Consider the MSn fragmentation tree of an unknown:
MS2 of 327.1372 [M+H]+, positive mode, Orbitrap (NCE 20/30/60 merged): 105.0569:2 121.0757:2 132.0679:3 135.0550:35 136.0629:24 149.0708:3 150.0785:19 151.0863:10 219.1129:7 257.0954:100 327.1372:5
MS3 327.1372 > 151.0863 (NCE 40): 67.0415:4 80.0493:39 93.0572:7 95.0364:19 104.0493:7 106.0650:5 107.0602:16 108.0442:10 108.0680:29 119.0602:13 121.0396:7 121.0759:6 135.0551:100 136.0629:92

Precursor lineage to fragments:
C15H23N2O4S+ -(C7H12O3S)-> C8H11N2O+
- Candidate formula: C15H22N2O4S
- Identify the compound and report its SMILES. CC(C)S(=O)(=O)Nc1ccc2c(c1)OCC(C)(C)C(=O)N2C
